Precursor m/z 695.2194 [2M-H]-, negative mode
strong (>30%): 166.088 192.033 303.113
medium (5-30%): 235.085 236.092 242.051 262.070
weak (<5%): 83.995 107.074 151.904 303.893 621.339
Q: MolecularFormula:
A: C17H17FN2O5
Q: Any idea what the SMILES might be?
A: CC(C)N(CC(=O)Nc1ccc(F)cc1)C(=O)c1ccc(C(=O)O)o1
Q: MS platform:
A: Bruker timsTOF Pro 2
Q: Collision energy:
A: 60 eV
Q: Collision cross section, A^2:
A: 282.7
